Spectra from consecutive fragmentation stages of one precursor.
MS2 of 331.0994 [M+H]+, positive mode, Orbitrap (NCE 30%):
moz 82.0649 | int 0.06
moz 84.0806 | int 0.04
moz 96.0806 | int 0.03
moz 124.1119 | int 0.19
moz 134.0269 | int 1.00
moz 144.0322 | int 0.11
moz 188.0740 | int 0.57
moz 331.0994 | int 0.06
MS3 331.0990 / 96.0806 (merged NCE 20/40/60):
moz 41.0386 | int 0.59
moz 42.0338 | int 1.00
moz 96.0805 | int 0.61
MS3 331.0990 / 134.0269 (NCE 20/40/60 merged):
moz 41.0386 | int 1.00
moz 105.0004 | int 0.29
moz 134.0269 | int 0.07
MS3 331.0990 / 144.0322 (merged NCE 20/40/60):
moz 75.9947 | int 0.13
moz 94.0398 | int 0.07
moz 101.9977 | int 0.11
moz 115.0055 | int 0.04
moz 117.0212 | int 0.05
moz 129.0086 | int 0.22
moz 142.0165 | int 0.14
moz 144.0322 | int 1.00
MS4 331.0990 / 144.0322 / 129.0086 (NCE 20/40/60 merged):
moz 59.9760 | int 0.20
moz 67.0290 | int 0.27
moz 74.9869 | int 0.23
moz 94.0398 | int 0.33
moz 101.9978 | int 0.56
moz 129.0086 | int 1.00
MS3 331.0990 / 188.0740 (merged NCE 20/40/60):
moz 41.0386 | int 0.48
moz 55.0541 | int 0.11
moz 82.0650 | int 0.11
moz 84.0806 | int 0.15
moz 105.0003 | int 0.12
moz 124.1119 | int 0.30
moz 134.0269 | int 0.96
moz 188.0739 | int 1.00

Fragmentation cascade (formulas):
C13H20ClN4O2S+, minus C7H10ClN3O2S gives C6H10N+
C13H20ClN4O2S+, minus C9H12ClN3 gives C4H8NO2S+
C13H20ClN4O2S+, minus C8H13NO2S gives C5H7ClN3+, minus CH3 gives C4H4ClN3+
C13H20ClN4O2S+, minus C5H6ClN3 gives C8H14NO2S+
Top-ranked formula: C13H19ClN4O2S. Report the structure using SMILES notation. CN(c1ncc(Cl)cn1)C1CCN(S(=O)(=O)C2CC2)CC1. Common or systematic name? 5-chloro-N-[1-(cyclopropanesulfonyl)piperidin-4-yl]-N-methylpyrimidin-2-amine.
